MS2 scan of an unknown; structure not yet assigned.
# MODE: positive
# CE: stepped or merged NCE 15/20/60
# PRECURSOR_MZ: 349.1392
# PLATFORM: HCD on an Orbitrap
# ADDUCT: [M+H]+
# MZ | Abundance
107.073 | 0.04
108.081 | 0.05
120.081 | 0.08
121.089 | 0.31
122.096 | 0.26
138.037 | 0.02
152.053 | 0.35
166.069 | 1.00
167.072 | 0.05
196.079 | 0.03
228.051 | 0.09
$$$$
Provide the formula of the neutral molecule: C18H24N2OS2
Structure, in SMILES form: CN(C)c1ccc(SCOCSc2ccc(N(C)C)cc2)cc1
State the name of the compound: 4-{[({[4-(dimethylamino)phenyl]sulfanyl}methoxy)methyl]sulfanyl}-N,N-dimethylaniline
